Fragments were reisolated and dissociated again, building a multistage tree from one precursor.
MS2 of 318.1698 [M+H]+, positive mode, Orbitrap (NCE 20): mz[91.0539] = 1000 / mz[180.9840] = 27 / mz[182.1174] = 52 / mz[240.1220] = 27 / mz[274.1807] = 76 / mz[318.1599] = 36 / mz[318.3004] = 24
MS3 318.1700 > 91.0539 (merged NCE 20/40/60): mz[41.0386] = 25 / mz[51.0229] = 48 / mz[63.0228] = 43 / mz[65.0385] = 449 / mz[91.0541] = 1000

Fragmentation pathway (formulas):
C18H24NO4+ -(C11H17NO4)-> C7H7+
Q: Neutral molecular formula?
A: C18H23NO4
Q: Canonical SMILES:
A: c1ccc(COC(=O)N2CCC(C3CC(C(=O)O)C3)CC2)cc1
